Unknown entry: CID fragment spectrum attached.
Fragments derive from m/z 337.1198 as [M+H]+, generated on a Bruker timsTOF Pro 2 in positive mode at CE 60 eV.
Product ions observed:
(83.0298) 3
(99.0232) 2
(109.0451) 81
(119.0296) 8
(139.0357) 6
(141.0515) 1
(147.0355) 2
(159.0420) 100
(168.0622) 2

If [M+H]+ is correct, the neutral compound is 337.1198 - 1.0073 = 336.1125 Da.
formula_candidates=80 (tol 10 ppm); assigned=C14H19F3N2O2S; error=+1.8 ppm; rdbe=5
Interpreting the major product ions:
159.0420 C8H6F3+, loss of C6H14N2O2S
139.0357 C8H5F2+, loss of C6H15FN2O2S
119.0296 C8H4F+, loss of C6H16F2N2O2S
109.0451 C7H6F+, loss of C7H14F2N2O2S
Answer: C14H19F3N2O2S, c1cccc(CN2CCC(S(=O)(=O)NCC)C2)c1C(F)(F)F
